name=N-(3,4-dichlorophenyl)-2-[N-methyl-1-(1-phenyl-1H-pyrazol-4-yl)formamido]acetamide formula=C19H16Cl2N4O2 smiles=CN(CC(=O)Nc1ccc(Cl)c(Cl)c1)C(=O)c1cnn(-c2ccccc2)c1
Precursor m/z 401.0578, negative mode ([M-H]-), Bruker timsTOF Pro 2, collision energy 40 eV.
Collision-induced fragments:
**INTENSE (>30%)** 231.011 [C9H9Cl2N2O-]	159.973 [C6H4Cl2N-]	225.056	143.062 [C9H7N2-]
**MODERATE (5-30%)** 121.041 [C6H5N2O-]	240.078 [C13H10N3O2-]	92.051 [C6H6N-]
**FAINT (<5%)** 214.098 [C12H12N3O-]	187.086	106.016
CCS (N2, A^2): 191.7
